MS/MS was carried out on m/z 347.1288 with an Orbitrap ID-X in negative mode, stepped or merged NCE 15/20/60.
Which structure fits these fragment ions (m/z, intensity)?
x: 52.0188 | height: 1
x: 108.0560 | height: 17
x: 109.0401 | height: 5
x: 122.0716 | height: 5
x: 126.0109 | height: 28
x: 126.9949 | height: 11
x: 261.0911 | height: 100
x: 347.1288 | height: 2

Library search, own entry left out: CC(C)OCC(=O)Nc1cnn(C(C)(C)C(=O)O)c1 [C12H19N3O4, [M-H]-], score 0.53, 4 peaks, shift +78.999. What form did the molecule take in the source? [M-H]-. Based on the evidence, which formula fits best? C17H21ClN4O2. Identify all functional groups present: amide; benzene ring; aryl chloride. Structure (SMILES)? c1(C)ccc(NCCNC(=O)C(C)(C)Oc2ccc(Cl)cc2)nn1.
